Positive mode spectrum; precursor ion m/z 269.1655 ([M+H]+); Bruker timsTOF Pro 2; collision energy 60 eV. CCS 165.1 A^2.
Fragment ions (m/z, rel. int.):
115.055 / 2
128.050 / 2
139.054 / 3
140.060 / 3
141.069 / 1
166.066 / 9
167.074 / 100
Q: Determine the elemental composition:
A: C17H20N2O
Q: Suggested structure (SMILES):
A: CC(C)CC(=O)NC(c1ccccc1)c1ccccn1
